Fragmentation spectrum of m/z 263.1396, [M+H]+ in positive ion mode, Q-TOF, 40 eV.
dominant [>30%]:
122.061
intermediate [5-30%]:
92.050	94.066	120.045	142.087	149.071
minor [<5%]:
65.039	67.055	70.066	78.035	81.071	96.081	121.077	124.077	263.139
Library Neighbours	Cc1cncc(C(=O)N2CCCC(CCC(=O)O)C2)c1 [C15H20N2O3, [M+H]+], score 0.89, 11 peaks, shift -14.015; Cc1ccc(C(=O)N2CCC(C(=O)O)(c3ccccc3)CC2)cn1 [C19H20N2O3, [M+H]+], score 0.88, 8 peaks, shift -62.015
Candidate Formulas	C14H18N2O3 (+2.2 ppm), C9H19ClN6O (+5.5 ppm), C9H18F4N2O2 (+7.2 ppm), C7H15FN8O2 (+8.1 ppm); 13 CHNOPSFCl formulas within 10 ppm
Formula	C14H18N2O3
Fragments	122.061 C7H8NO+; 94.066 C6H8N+; 92.050 C6H6N+
Rdbe	7
Smiles	Cc1cncc(C(=O)N2CC(C(=O)O)CCC2C)c1
